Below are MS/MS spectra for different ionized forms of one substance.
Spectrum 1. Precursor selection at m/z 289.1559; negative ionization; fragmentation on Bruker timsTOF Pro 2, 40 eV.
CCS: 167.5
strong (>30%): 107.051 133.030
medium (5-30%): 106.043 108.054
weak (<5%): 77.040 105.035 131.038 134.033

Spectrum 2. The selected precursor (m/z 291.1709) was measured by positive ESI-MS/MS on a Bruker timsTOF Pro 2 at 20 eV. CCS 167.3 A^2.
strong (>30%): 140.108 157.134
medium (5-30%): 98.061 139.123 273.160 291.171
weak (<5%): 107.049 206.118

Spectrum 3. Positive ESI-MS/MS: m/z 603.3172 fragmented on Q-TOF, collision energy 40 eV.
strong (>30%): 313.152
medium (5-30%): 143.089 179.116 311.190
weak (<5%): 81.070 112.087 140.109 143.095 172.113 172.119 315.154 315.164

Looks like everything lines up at 290.1632 from 289.1559 as [M-H]-, 290.1636 from 291.1709 as [M+H]+, 290.1640 from 603.3172 as [2M+Na]+ neutral.
formula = C16H22N2O3
fragments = from the [M-H]- precursor, 133.030 C8H5O2-; 107.051 C7H7O-; 106.043 C7H6O-
name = 2-(2-hydroxyphenyl)-N-[4-(2-oxopyrrolidin-1-yl)butan-2-yl]acetamide
smiles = c1(CC(=O)NC(C)CCN2CCCC2=O)ccccc1O
